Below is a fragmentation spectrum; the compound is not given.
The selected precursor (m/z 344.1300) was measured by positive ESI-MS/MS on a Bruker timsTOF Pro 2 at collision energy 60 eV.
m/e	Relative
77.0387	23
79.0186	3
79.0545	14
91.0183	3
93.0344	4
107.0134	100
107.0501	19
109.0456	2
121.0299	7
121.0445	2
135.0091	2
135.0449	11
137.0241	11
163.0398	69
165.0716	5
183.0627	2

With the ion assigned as [M+H]+, the free molecule has mass 344.1300 - 1.0073 = 343.1227.
Taking C19H18FNO4 from the 67 candidates at 10 ppm (+2.1 ppm error, RDBE 11).
Can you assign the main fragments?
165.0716 C10H10FO+, loss of C9H9NO3
91.0183 C6H3O+, loss of C13H16FNO3
79.0545 C6H7+, loss of C13H12FNO4
77.0387 C6H5+, loss of C13H14FNO4; phenyl
Pieces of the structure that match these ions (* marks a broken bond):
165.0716 *CCOC(C*)c1cccc(F)c1
79.0545 *c1cccc(*)c1
77.0387 *c1cccc(*)c1
The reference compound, C1CN(C(=O)c2cccc3c2OCCO3)CC(c2cccc(F)c2)O1, has the formula C19H18FNO4.
